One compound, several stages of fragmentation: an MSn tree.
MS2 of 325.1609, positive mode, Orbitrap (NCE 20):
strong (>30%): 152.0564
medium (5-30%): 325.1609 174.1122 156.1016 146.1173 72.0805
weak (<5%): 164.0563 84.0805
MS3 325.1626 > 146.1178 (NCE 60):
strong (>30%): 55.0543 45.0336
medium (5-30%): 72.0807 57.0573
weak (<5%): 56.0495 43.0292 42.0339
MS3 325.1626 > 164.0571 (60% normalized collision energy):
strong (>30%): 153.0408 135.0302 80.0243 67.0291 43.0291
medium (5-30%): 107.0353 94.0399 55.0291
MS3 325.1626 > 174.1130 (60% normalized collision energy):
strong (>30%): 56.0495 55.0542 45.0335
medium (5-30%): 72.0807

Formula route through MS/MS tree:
C13H21N6O4+ -(C6H5N5O2)-> C7H16NO2+
C13H21N6O4+ -(C7H15NO3)-> C6H6N5O+
C13H21N6O4+ -(C5H5N5O)-> C8H16NO3+
Adduct: [M+H]+
Formula: C13H20N6O4
Class: Carboxylic acids and derivatives / Amino acids, peptides, and analogues
Name: Valacyclovir
Smiles: CC(C)C(N)C(=O)OCCOCn1cnc2c(=O)nc(N)[nH]c21
